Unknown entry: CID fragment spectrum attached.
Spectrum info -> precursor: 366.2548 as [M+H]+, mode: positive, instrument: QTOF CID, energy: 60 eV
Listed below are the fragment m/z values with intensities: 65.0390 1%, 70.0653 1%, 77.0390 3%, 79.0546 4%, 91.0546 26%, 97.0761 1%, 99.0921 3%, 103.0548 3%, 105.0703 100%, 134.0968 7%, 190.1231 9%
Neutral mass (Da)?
365.2467
Q: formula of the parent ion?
C23H32N3O+
For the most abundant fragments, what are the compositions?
190.1231 C12H16NO+, 105.0703 C8H9+, 91.0546 C7H7+
What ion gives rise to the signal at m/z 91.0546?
C7H7+
Q: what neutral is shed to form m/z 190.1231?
C11H16N2
What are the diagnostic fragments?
91.0546 = benzyl/tropylium; 77.0390 = phenyl
Based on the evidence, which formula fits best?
C23H31N3O
Total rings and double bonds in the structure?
10
Which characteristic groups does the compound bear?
amide; tertiary amine; benzene ring; piperazine
Which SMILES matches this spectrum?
Cc1ccc(CC(=O)NCCCN2CCN(Cc3ccccc3)CC2)cc1
